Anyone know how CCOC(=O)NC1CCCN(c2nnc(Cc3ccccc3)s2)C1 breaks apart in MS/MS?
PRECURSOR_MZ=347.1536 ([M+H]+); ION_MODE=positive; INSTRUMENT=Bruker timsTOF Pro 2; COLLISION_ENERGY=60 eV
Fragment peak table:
intense (>30%): 91.055 [C7H7+]
moderate (5-30%): 117.058 175.033 [C9H7N2S+] 204.060 [C10H10N3S+] 230.075 [C12H12N3S+]
faint (<5%): 71.991 82.065 [C5H8N+] 83.072 [C5H9N+] 84.081 [C5H10N+] 103.055 114.038 116.051 135.015 258.106 [C14H16N3S+]
CCS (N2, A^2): 182.0
